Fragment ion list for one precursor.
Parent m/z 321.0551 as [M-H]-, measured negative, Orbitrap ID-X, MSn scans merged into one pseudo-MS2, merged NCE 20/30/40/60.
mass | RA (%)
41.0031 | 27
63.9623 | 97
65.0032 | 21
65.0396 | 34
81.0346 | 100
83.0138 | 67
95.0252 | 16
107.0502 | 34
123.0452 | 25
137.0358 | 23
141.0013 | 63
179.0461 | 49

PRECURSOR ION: C14H13N2O5S-
FRAGMENTS: 179.0461 C8H7N2O3-, 141.0013 C6H5O2S-, 137.0358 C6H5N2O2-, 83.0138 C4H3O2-, 81.0346 C5H5O-, 65.0396 C5H5-, 65.0032 C4HO-, 63.9623 O2S-
FORMULA: C14H14N2O5S
SMILES: CC(=NNS(=O)(=O)c1ccccc1)c1c(O)cc(C)oc1=O
